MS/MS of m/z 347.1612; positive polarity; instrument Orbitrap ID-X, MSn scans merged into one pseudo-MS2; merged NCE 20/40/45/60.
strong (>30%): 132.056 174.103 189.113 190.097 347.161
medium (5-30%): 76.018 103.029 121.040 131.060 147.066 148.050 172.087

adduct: [M+H]+
formula: C19H18N6O
smiles: C1CCCN1c1cc(-c2noc(Cc3c[nH]c4ncccc34)n2)ccn1
